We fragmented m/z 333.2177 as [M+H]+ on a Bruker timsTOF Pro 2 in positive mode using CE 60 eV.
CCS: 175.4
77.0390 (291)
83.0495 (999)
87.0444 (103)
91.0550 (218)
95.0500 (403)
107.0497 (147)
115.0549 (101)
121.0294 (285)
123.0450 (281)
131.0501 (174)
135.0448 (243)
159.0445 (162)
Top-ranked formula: C19H28N2O3. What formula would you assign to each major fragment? 95.0500 C6H7O+, 83.0495 C5H7O+, 77.0390 C6H5+. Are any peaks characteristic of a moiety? 77.0390 = phenyl. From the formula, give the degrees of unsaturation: 7. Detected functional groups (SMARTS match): amide, primary amine, benzene ring, piperidine. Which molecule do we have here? 1-(1-{2-[(oxolan-2-yl)methoxy]benzoyl}piperidin-3-yl)ethan-1-amine. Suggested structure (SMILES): CC(N)C1CCCN(C(=O)c2ccccc2OCC2CCCO2)C1.
